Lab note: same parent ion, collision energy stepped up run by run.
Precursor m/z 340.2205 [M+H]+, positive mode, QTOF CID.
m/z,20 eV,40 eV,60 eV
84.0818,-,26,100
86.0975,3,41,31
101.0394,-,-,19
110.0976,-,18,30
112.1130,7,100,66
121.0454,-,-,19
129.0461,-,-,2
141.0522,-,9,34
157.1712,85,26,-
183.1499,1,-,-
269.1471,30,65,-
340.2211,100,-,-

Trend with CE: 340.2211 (C18H28F2N3O+) dominant early, 84.0818 (C5H10N+) dominant late.
- Elemental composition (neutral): C18H27F2N3O
- Library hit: 1-[2-(2,4-difluorophenyl)ethyl]-3-ethyl-3-[3-(pyrrolidin-1-yl)propyl]urea
- Canonical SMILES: CCN(CCCN1CCCC1)C(=O)NCCc1ccc(F)cc1F
